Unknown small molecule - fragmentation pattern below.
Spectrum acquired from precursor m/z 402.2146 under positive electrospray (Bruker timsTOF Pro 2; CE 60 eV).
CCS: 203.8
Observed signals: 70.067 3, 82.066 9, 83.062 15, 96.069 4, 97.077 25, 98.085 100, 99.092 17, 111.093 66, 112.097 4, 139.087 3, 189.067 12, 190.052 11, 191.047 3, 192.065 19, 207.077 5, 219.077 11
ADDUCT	[M+H]+
NEUTRAL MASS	401.2063
FORMULA	C20H27N5O4
RDBE	10
GROUPS	amide; methoxy; tertiary amine; benzene ring; piperazine; pyrimidine
SMILES	c1(=O)[nH]c(CN2CCN(CC(=O)NC3CC3)CC2)nc2cc(OC)c(OC)cc12
